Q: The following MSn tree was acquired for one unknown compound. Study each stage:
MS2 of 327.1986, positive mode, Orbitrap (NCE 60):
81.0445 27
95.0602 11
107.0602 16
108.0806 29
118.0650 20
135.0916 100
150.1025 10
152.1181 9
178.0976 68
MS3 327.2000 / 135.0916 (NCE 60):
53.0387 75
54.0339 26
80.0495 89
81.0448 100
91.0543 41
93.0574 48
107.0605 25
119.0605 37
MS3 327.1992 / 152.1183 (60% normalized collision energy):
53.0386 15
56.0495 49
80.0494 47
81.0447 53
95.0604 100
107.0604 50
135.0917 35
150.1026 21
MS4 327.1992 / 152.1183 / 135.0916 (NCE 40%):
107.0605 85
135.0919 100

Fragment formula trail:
C16H25F2N4O+, minus C8H14F2N2O gives C8H11N2+
C16H25F2N4O+, minus C8H11F2NO gives C8H14N3+, minus H3N gives C8H11N2+
adduct	[M+H]+
formula	C16H24F2N4O
smiles	O=C(NCC1CCCCC1(F)F)N1CCC(c2cnc[nH]2)CC1
